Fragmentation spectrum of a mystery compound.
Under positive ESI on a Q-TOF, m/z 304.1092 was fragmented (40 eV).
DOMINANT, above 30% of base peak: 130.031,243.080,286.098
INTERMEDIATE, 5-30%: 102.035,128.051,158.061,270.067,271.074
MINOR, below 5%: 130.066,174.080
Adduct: [M+H]+
Formula: C18H13N3O2
Smiles: COc1ccnc2c(NC(=O)c3ccc(C#N)cc3)cccc12
